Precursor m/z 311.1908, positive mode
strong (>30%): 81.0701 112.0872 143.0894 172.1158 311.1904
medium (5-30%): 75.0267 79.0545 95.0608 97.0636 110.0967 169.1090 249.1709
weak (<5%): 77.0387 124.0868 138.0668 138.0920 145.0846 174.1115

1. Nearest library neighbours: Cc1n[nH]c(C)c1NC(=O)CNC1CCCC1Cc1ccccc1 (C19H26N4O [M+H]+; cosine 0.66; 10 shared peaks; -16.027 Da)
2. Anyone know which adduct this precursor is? [M+H]+
3. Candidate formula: C15H26N4OS
4. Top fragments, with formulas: 249.1709 C13H21N4O+, 172.1158 C9H18NS+, 143.0894 C8H15S+, 112.0872 C5H10N3+, 110.0967 C7H12N+, 81.0701 C6H9+, 79.0545 C6H7+, 75.0267 C3H7S+
5. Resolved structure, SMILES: CCSC1CCCCC1NCC(=O)Nc1cc(C)nn1C
6. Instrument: Bruker timsTOF Pro 2
7. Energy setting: 20/40/60 eV combined
8. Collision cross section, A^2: 179.0
